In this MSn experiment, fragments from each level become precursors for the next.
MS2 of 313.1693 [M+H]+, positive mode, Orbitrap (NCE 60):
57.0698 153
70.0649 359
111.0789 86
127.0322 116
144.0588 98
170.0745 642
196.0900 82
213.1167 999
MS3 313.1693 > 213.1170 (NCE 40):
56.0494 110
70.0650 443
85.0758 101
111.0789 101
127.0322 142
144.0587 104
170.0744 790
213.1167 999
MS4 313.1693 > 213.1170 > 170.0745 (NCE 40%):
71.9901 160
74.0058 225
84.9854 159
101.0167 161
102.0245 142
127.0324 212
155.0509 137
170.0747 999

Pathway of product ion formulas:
C14H25N4O2S+ -(C5H8O2)-> C9H17N4S+ -(C2H5N)-> C7H12N3S+
Predicted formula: C14H24N4O2S. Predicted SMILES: CC(C)c1nnc(N2CCN(C(=O)OC(C)(C)C)CC2)s1.
